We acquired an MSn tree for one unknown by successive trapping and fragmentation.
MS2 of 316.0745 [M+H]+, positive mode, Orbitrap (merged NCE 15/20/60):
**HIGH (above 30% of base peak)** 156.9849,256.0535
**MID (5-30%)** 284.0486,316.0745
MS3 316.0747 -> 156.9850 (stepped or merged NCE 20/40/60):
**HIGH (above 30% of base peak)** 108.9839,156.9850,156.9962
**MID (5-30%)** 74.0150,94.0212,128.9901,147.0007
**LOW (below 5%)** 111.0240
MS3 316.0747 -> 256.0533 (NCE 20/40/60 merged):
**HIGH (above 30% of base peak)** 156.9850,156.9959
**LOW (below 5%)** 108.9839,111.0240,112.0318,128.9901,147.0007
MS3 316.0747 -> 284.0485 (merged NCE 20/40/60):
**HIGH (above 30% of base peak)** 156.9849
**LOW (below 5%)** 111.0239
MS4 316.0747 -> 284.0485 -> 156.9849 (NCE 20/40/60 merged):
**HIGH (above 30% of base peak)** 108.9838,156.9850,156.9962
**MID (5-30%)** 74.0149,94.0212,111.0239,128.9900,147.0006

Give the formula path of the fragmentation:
C14H16ClFNO4+ -(C7H13NO3)-> C7H3ClFO+
C14H16ClFNO4+ -(C2H4O2)-> C12H12ClFNO2+
C14H16ClFNO4+ -(CH4O)-> C13H12ClFNO3+ -(C6H9NO2)-> C7H3ClFO+
- So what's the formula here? C14H15ClFNO4
- SMILES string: COC(=O)C1CC(OC)CN1C(=O)c1ccc(F)cc1Cl
